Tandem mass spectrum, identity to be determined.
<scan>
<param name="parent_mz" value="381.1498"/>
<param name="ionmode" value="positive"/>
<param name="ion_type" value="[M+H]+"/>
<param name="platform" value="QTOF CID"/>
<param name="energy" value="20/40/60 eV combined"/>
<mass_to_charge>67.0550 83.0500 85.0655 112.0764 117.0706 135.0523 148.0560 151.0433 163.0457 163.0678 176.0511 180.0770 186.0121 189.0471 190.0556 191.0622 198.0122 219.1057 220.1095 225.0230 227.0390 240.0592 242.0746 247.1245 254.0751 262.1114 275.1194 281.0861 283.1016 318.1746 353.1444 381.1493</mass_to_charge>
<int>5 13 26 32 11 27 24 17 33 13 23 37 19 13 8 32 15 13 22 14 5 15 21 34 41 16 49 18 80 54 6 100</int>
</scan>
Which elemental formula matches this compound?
C18H22ClFN4O2
Annotated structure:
CC(C)CN(C(=O)c1cn(CC2CCOC2)nn1)c1ccc(F)c(Cl)c1
